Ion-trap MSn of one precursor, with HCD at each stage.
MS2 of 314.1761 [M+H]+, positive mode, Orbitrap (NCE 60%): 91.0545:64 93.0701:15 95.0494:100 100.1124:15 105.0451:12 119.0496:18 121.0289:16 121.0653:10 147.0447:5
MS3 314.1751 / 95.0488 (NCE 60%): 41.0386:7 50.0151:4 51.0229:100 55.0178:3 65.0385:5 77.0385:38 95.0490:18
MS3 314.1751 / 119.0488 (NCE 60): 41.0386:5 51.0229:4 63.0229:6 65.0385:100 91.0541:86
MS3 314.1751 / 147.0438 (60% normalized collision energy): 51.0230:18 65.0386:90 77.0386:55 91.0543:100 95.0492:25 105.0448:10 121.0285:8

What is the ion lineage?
C19H24NO3+, minus C13H17NO2 gives C6H7O+
C19H24NO3+, minus C11H17NO2 gives C8H7O+
C19H24NO3+, minus C10H17NO gives C9H7O2+
Predicted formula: C19H23NO3. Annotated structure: C(COc1ccccc1C(=O)N(CC)CC)Oc1ccccc1. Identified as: N,N-diethyl-2-(2-phenoxyethoxy)benzamide.
